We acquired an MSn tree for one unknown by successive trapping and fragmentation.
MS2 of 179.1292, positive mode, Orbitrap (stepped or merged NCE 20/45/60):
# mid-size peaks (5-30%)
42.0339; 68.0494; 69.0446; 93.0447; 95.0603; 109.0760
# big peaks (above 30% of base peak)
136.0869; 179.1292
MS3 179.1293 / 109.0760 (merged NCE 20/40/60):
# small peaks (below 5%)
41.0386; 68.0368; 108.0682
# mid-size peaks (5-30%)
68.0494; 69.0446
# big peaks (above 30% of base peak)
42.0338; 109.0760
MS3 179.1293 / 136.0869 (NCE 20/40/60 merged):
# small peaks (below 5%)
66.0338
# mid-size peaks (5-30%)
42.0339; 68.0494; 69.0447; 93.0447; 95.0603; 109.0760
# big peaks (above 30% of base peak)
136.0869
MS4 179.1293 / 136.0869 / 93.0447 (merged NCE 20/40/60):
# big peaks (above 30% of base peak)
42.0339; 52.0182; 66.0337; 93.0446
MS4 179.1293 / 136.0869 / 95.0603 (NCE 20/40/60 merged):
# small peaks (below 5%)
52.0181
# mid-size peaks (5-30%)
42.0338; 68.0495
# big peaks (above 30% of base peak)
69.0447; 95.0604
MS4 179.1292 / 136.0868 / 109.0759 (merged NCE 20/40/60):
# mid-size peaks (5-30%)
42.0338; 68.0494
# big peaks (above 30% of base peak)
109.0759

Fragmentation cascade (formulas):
C9H15N4+, minus C2H5N gives C7H10N3+, minus C2H5N gives C5H5N2+
C9H15N4+, minus C2H5N gives C7H10N3+, minus C2H3N gives C5H7N2+
C9H15N4+, minus C2H5N gives C7H10N3+, minus CHN gives C6H9N2+
Precursor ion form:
[M+H]+
Predicted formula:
C9H14N4
Suggested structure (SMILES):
Cc1nccc(N2CCNCC2)n1
